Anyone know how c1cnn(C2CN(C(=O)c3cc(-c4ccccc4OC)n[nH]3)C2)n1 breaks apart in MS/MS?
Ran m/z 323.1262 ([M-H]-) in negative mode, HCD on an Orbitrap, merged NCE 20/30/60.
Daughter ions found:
{41.998:5;68.025:77;118.029:14;158.047:4;228.077:8;254.092:16;323.126:100}
